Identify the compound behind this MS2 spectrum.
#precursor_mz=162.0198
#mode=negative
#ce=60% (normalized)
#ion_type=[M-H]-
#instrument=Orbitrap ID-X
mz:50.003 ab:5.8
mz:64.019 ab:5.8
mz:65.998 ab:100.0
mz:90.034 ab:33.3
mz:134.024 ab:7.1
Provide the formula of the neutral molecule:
C8H5NO3
Structure, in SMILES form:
O=C1Nc2cc(O)ccc2C1=O
